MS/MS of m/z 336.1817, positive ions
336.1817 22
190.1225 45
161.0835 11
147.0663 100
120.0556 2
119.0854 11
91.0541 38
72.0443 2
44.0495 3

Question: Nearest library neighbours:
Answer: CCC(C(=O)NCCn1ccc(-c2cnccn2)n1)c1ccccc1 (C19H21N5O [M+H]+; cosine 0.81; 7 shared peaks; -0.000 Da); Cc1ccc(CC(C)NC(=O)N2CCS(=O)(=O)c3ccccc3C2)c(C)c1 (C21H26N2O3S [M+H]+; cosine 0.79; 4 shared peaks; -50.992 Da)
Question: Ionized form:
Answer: [M+H]+
Question: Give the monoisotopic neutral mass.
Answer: 335.1746
Question: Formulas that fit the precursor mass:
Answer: C19H21N5O (-0.6 ppm), C13H26ClF4N3 (-2.1 ppm), C14H21F4N5 (+3.3 ppm); 13 CHNOPSFCl formulas within 5 ppm
Question: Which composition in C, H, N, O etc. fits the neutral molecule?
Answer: C19H21N5O
Question: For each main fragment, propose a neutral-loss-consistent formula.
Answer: 190.1225 C12H16NO+; 147.0663 C7H7N4+; 91.0541 C7H7+
Question: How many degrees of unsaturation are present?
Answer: 12
Question: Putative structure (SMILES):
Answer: CCC(C(=O)NCCn1ccnc1-c1ncccn1)c1ccccc1
Question: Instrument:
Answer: Orbitrap ID-X
Question: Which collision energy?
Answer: NCE 15/20/60 merged
